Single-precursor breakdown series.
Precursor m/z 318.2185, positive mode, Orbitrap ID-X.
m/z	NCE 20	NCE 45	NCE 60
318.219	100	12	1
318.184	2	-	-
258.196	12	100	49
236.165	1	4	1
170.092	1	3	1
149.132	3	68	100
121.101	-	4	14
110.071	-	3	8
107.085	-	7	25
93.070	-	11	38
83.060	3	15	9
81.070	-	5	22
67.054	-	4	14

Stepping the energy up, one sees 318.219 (C18H28N3O2+) lose its lead to 149.132 (C11H17+).
{"adduct": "[M+H]+", "fragments": "258.196 C16H24N3+, 149.132 C11H17+, 121.101 C9H13+, 107.085 C8H11+, 93.070 C7H9+, 83.060 C4H7N2+, 81.070 C6H9+", "formula": "C18H27N3O2", "name": "M2 ion channel blocker", "smiles": "C12CC3CC(C1)CC(CNC(CC1C=NC=N1)C(=O)OC)(C3)C2"}
